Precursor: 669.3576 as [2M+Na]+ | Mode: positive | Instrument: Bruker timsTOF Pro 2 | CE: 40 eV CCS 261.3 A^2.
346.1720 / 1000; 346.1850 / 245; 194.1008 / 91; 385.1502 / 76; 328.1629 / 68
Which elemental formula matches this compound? C16H25N3O4
